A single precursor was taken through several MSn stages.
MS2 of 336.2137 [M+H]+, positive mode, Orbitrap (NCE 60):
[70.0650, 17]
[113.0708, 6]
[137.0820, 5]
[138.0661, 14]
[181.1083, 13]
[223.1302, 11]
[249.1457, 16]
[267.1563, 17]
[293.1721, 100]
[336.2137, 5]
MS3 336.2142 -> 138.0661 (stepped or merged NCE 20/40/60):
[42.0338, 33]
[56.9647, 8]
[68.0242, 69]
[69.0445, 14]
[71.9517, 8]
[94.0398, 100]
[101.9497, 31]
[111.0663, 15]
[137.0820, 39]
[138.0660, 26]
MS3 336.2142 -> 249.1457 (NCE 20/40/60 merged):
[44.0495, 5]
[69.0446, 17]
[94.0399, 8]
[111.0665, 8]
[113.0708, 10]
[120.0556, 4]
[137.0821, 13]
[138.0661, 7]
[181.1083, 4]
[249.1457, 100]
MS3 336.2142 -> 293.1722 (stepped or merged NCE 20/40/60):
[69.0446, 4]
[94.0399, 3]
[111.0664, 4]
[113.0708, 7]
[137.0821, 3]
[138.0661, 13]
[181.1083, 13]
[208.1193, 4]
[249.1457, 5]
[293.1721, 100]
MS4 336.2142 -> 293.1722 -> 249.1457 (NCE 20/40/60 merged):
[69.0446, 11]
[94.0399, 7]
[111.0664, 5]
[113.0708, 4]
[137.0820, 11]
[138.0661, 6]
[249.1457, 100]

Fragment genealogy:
C15H26N7O2+ -(C4H9NO)-> C11H17N6O+
C15H26N7O2+ -(C2H5N)-> C13H21N6O2+ -(C2H4O)-> C11H17N6O+
Candidate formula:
C15H25N7O2
Report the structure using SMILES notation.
C1CN(c2nc(N3CCOCC3)nc(N3CCOCC3)n2)CCN1
